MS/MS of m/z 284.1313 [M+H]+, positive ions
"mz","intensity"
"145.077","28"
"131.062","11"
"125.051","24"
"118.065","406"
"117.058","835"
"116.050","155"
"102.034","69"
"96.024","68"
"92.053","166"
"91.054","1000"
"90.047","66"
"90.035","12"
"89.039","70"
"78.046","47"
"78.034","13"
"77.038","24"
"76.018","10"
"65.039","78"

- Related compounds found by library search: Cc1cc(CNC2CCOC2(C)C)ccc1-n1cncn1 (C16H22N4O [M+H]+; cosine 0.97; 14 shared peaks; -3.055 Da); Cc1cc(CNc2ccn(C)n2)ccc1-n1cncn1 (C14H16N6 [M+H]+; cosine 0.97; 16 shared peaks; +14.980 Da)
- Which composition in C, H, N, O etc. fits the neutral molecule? C15H14FN5
- Label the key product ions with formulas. 118.065 C8H8N+, 116.050 C8H6N+, 96.024 C5H3FN+, 91.054 C7H7+, 89.039 C7H5+
- List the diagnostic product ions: 91.054 = benzyl/tropylium; 77.038 = phenyl
- Candidate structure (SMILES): Cc1cc(CNc2ccc(F)cn2)ccc1-n1cncn1
- MS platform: Bruker timsTOF Pro 2
- CE: 60 eV
- CCS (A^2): 167.6
